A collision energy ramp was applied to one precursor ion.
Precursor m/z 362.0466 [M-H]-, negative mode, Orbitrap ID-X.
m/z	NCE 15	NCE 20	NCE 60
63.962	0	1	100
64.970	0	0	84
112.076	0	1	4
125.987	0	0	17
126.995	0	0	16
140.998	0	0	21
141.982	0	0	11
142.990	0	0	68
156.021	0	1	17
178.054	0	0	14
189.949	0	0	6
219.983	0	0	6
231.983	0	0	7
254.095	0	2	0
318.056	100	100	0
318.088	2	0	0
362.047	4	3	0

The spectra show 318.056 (C13H17ClNO4S-) as the strongest signal at low energy, with 63.962 (O2S-) taking its place at high energy.
Which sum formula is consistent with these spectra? C14H18ClNO6S
2D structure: COc1cc(S(=O)(=O)NC(C)C2CCOC2)c(Cl)cc1C(=O)O
